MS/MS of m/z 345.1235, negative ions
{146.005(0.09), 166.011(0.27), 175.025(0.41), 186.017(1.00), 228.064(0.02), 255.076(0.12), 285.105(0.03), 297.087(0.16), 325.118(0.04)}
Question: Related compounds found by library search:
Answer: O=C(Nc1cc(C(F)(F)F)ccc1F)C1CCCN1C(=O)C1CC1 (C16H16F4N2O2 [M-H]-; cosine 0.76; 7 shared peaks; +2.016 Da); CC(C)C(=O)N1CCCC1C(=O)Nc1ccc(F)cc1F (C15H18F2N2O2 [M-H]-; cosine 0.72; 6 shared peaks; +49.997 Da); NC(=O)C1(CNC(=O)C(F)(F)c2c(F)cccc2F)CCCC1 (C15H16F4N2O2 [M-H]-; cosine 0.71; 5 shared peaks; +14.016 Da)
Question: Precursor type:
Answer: [M-H]-
Question: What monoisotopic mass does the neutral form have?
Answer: 346.1304
Question: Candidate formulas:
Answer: C15H19N6O2P (+0.2 ppm), C16H18F4N2O2 (+1.0 ppm), C11H16F2N8O3 (-1.6 ppm), C12H14F4N8 (+8.7 ppm), C11H16F6N6 (-9.5 ppm); 76 CHNOPSFCl formulas within 10 ppm
Question: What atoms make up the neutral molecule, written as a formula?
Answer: C16H18F4N2O2
Question: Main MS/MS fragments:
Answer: 297.087 C14H12F3N2O2-; 186.017 C8H3F3NO-; 166.011 C8H2F2NO-
Question: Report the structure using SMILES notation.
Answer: CC(C)C(=O)N1CCCC1C(=O)Nc1cc(C(F)(F)F)ccc1F
Question: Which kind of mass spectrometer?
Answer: Bruker timsTOF Pro 2
Question: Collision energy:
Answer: 40 eV
Question: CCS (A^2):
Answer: 176.8
